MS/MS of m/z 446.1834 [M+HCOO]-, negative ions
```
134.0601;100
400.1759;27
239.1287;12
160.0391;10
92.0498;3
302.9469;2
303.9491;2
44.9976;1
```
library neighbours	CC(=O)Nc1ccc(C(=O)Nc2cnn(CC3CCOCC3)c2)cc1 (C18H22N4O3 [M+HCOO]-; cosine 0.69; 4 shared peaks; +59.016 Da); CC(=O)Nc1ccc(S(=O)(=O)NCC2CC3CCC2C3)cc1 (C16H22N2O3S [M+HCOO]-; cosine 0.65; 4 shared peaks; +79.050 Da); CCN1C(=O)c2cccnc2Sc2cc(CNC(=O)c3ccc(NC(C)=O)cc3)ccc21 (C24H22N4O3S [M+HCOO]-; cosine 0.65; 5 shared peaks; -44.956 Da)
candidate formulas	C23H23N5O2 (+0.1 ppm), C15H24F5N5O2 (+0.5 ppm), C13H32N5O5PS (-2.4 ppm); 41 CHNOPSFCl formulas within 5 ppm
formula	C23H23N5O2
fragments	400.1759 C23H22N5O2-
smiles	CC(=O)c1cccc(NC(=O)Nc2cccc(-c3ccc(N4CCCC4)nn3)c2)c1
name	3-(3-ACETYLPHENYL)-1-{3-[6-(PYRROLIDIN-1-YL)PYRIDAZIN-3-YL]PHENYL}UREA
instrument	Orbitrap ID-X
collision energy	stepped or merged NCE 15/20/60
